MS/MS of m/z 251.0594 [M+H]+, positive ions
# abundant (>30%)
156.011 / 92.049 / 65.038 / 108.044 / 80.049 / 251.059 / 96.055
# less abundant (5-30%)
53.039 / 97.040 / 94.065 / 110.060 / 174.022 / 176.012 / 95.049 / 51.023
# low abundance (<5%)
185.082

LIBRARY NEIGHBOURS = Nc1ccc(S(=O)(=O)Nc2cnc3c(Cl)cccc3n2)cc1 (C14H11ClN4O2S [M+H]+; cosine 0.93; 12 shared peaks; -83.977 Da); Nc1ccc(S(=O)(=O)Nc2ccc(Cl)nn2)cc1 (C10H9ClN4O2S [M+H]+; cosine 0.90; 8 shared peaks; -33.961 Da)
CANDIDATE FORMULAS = C10H10N4O2S (-1.3 ppm), C5H10F4N4OS (+3.9 ppm), C9H14O6S (+4.1 ppm), C12H11ClN2O2 (+4.9 ppm), C5H13F3N4S2 (-5.0 ppm); 16 CHNOPSFCl formulas within 5 ppm
FORMULA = C10H10N4O2S
FRAGMENTS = 156.011 C6H6NO2S+; 96.055 C4H6N3+; 94.065 C6H8N+; 92.049 C6H6N+
CLASS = Benzenoids > Benzene and substituted derivatives > Benzenesulfonamides
SMILES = Nc1ccc(S(=O)(=O)Nc2ncccn2)cc1
NAME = sulfadiazine
INSTRUMENT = Orbitrap ID-X, MSn scans merged into one pseudo-MS2
COLLISION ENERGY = NCE 20/30/40/60 merged
